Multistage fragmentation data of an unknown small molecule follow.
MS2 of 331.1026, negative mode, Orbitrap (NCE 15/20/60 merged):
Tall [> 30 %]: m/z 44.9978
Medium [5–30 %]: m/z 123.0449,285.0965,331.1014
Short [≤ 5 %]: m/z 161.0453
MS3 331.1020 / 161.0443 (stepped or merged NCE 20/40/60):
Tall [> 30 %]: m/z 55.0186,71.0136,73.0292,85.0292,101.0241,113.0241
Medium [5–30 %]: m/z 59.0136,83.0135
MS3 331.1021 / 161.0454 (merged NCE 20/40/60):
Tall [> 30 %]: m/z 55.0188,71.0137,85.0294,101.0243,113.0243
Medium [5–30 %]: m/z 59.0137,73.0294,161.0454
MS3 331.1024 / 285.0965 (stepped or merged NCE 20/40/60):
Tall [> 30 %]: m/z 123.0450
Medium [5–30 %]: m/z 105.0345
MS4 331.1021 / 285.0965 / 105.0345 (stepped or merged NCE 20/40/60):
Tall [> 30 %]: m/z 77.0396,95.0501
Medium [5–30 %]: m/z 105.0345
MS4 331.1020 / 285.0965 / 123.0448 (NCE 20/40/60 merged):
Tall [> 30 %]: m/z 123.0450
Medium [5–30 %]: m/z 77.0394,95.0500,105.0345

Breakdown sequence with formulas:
C14H19O9-, minus C8H10O4 gives C6H9O5-
C14H19O9-, minus C8H10O4 gives C6H9O5-
C14H19O9-, minus CH2O2 gives C13H17O7-, minus C6H12O6 gives C7H5O-
C14H19O9-, minus CH2O2 gives C13H17O7-, minus C6H10O5 gives C7H7O2-
{"adduct": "[M+HCOO]-", "formula": "C13H18O7", "class": "Organooxygen compounds / Carbohydrates and carbohydrate conjugates", "smiles": "OCc1ccc(OC2OC(CO)C(O)C(O)C2O)cc1", "name": "Gastrodin", "main_family": "Orchidaceae"}
